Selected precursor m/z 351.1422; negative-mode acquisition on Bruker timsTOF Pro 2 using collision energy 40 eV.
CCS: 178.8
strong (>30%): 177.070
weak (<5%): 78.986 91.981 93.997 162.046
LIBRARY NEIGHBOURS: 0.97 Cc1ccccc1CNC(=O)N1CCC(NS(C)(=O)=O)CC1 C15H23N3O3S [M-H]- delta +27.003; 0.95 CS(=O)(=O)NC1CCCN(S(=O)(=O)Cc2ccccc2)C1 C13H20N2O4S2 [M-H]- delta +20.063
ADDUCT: [M-H]-
FORMULA: C14H28N2O4S2
PRECURSOR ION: C14H27N2O4S2-
FRAGMENTS: 177.070 C6H13N2O2S-; 93.997 CH4NO2S-
GROUPS: sulfonamide, piperidine
SMILES: CS(=O)(=O)NC1CCCN(S(=O)(=O)CCC2CCCCC2)C1
